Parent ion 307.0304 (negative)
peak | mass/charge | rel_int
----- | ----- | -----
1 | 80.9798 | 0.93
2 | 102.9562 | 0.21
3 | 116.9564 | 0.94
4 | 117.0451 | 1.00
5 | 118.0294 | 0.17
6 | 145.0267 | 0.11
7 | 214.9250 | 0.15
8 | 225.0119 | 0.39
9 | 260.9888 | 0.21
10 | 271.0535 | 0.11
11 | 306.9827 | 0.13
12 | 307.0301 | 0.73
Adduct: [M-H]-
Formula: C14H13ClN2O2S
Precursor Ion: C14H12ClN2O2S-
Fragments: 260.9888 C12H6ClN2OS-, 118.0294 C7H4NO-, 117.0451 C7H5N2-, 116.9564 C4H2ClS-, 80.9798 C4HS-
Neutral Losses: C2H6O (ethanol) to 260.9888
Groups: amide, benzene ring, thiophene, aryl chloride
Smiles: CCOc1ccccc1C=NNC(=O)c1ccc(Cl)s1
Instrument: Orbitrap ID-X
Collision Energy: merged NCE 20/30/60
